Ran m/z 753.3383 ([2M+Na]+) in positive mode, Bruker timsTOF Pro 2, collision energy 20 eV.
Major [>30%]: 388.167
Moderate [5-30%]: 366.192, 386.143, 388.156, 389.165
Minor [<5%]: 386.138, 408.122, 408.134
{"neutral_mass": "365.1739", "formula": "C21H23N3O3"}
